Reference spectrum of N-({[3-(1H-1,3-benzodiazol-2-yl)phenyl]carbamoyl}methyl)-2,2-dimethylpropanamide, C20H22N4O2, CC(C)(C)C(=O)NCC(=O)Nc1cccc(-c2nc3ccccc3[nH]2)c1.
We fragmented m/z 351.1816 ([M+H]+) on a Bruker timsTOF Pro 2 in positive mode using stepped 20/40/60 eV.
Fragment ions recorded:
[193.077,3]
[210.103,77]
[222.103,4]
[236.083,3]
[267.125,13]
[351.182,100]
